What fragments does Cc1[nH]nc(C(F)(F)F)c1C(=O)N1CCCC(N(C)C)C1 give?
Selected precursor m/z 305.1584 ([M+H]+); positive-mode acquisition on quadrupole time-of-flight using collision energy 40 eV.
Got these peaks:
{"ions": [[84.0808, 100, "C5H10N+"], [177.0272, 85, "C6H4F3N2O+"], [260.1003, 15, "C11H13F3N3O+"], [240.0940, 7, "C11H12F2N3O+"], [186.0484, 4, "C7H6F2N3O+"], [200.0821, 3, "C11H10N3O+"], [159.0347, 2]]}
